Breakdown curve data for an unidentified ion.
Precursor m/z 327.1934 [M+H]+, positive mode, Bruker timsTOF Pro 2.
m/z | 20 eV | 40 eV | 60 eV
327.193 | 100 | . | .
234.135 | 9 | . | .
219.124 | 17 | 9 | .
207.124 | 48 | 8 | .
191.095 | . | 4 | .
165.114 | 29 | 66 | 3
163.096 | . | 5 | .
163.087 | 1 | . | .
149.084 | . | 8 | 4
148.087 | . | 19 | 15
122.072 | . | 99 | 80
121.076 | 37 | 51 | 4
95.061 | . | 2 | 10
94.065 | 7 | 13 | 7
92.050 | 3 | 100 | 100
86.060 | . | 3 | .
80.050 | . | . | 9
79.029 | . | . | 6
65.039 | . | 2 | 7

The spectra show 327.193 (C17H23N6O+) as the strongest signal at low energy, with 92.050 (C6H6N+) taking its place at high energy.
Give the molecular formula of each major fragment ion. 219.124 C11H15N4O+, 207.124 C10H15N4O+, 165.114 C8H13N4+, 148.087 C8H10N3+, 122.072 C6H8N3+, 121.076 C7H9N2+, 94.065 C6H8N+, 92.050 C6H6N+
Chemical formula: C17H22N6O
Deduced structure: O=C(CCNCc1cccnc1)N1CCN(c2ncccn2)CC1
